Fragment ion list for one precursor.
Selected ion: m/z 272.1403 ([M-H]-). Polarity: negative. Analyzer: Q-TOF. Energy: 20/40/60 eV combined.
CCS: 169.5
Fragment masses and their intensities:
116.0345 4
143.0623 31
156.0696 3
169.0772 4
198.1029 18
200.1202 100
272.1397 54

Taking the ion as [M-H]-, the neutral mass is 272.1403 + 1.0073 = 273.1476 Da.
The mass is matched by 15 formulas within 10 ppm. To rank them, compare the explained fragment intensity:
C15H19N3O2 -0.6 ppm, 98%
C8H16FN9O +5.1 ppm, 98%
C13H24NO3P -6.6 ppm, 89%
Result: C15H19N3O2 (-0.6 ppm, RDBE 8). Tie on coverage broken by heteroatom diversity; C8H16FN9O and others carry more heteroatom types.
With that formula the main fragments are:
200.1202 C12H14N3-, loss of C3H4O2
198.1029 C12H12N3-, loss of C3H6O2 (methyl acetate or propionic acid)
169.0772 C11H9N2-, loss of C4H9NO2
143.0623 C9H7N2-, loss of C6H11NO2
Explained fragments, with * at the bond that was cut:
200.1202 *N1CCC(c2c[nH]c3ncccc23)CC1
198.1029 *N1CCC(c2c[nH]c3ncccc23)CC1
Structure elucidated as O=C(O)CCN1CCC(c2c[nH]c3ncccc23)CC1; its formula is C15H19N3O2.
